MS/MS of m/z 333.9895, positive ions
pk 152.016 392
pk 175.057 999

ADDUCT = [M+H]+
NEUTRAL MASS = 332.9823
FORMULA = C15H12BrNOS
INSTRUMENT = Orbitrap ID-X
COLLISION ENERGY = NCE 20%
